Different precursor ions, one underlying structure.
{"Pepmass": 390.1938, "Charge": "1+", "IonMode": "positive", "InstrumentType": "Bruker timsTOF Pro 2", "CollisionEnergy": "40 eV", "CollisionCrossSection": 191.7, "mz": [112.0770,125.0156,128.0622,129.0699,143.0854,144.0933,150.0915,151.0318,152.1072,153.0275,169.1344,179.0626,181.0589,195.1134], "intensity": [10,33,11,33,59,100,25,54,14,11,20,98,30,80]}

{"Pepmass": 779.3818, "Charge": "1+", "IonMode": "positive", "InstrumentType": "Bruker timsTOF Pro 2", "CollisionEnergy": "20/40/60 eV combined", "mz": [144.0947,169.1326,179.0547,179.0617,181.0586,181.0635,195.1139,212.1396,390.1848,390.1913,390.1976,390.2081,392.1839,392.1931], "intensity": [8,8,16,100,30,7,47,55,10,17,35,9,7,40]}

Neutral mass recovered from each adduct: 389.1865 from 390.1938 as [M+H]+; 389.1873 from 779.3818 as [2M+H]+.
Elemental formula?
C21H28ClN3O2
Fragment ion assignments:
from the [M+H]+ precursor, 195.1134 C10H15N2O2+, 179.0626 C11H12Cl+, 151.0318 C9H8Cl+, 144.0933 C11H12+, 143.0854 C11H11+
What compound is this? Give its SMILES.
CC1CC1C(NC(=O)N1CCCCC1C1CNC(=O)C1)c1ccc(Cl)cc1
What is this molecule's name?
N-[(4-chlorophenyl)(2-methylcyclopropyl)methyl]-2-(5-oxopyrrolidin-3-yl)piperidine-1-carboxamide
